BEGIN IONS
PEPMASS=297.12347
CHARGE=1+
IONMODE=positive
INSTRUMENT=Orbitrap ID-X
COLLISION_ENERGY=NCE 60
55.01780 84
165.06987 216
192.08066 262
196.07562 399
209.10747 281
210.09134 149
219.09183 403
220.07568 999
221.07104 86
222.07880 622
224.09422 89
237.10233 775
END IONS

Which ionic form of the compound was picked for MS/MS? [M+H]+. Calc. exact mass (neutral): 296.1161. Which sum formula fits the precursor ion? C17H17N2O3+. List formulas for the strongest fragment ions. 237.10233 C15H13N2O+; 222.07880 C14H10N2O+; 220.07568 C15H10NO+; 219.09183 C15H11N2+; 210.09134 C14H12NO+; 209.10747 C14H13N2+; 192.08066 C14H10N+; 165.06987 C13H9+. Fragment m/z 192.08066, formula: C14H10N+. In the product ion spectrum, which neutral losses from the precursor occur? C2H4O2 (acetic acid) to 237.10233. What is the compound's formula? C17H16N2O3. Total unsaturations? 11. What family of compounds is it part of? Indolines. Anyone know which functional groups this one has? carboxylic acid, lactam, benzene ring. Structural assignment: Cc1c[nH]c(C=C2C(=O)Nc3ccccc32)c1CCC(=O)O.
